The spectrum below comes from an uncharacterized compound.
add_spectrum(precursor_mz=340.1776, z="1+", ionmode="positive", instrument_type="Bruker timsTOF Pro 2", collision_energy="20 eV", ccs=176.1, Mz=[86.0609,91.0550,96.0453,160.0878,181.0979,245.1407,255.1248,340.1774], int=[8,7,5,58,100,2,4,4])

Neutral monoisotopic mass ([M+H]+): 340.1776 - 1.0073 = 339.1703 Da
Searched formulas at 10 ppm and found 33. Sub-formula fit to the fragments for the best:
C15H22FN5O3 -1.0 ppm, 100%
C10H23ClFN9O +1.5 ppm, 100%
C18H21N5O2 +2.4 ppm, 100%
C16H26N3O3P -2.5 ppm, 100%
C17H26ClN3O2 -3.0 ppm, 100%
Parsimony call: C18H21N5O2 (+2.4 ppm, RDBE 11) beats C15H22FN5O3, which covers the fragments equally but needs more heteroatom kinds.
The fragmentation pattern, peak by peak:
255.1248 C14H15N4O+, loss of C4H7NO
181.0979 C9H13N2O2+, loss of C9H9N3
160.0878 C9H10N3+, loss of C9H12N2O2
96.0453 C5H6NO+, loss of C13H16N4O
91.0550 C7H7+, loss of C11H15N5O2; benzyl/tropylium
86.0609 C4H8NO+, loss of C14H14N4O
The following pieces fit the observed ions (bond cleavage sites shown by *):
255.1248 *CN1CCOCC1c1ncnn1Cc1ccccc1
181.0979 *C1COCCN1Cc1cnoc1C
160.0878 *c1ncnn1Cc1ccccc1
96.0453 *Cc1cnoc1C
Top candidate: 3-(1-benzyl-1H-1,2,4-triazol-5-yl)-4-[(5-methyl-1,2-oxazol-4-yl)methyl]morpholine, C18H21N5O2, SMILES Cc1oncc1CN1CCOCC1c1ncnn1Cc1ccccc1
